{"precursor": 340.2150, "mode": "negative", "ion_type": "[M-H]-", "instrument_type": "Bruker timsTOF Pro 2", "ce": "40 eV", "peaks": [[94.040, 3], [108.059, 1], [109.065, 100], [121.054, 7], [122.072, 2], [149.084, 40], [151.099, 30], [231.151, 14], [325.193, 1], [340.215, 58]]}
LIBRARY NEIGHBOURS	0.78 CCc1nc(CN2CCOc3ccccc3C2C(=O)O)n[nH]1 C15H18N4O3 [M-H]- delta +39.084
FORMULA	C19H27N5O
FRAGMENTS	231.151 C14H19N2O-, 151.099 C7H11N4-, 149.084 C7H9N4-, 121.054 C5H5N4-, 109.065 C7H9O-
SMILES	CCc1nc(CN2CCN(C(=O)C(C)(C)c3ccccc3)CC2)n[nH]1
